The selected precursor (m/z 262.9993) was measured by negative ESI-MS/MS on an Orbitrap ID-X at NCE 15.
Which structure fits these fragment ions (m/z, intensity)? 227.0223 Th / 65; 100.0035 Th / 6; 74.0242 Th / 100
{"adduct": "[M+Cl]-", "formula": "C9H9ClN2O3", "smiles": "Clc1cccc(NC(=O)NCC(=O)O)c1"}
